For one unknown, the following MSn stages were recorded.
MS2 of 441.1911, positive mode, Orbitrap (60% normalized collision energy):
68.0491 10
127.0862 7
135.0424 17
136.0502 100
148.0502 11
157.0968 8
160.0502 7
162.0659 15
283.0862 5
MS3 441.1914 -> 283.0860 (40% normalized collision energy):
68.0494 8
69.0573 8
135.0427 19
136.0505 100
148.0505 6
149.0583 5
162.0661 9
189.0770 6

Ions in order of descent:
C18H29N6O5S+ -(C7H14N2O2)-> C11H15N4O3S+
1. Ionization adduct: [M+H]+
2. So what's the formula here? C18H28N6O5S
3. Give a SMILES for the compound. COCCN1CCN(C(=O)Nc2ccc(N3CCN(S(C)(=O)=O)CC3)nc2)CC1=O
